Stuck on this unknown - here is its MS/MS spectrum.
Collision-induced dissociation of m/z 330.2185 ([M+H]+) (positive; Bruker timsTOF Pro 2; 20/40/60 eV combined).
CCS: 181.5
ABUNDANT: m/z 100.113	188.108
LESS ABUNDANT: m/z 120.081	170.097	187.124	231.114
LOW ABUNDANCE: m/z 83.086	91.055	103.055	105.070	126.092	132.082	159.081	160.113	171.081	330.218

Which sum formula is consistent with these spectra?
C19H27N3O2
Structure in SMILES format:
CC1CCCN(C(=O)NC(CN2CCCC2=O)c2ccccc2)C1
